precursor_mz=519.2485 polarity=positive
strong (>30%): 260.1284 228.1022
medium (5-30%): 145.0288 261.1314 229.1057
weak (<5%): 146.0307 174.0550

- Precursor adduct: [2M+H]+
- Suggest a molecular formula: C15H17NO3
- Structure, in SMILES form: c1(C(=O)N2CCCC(OC)C2)cc2ccccc2o1
- Which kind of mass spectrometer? Bruker timsTOF Pro 2
- Collision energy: 40 eV
- CCS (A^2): 218.6
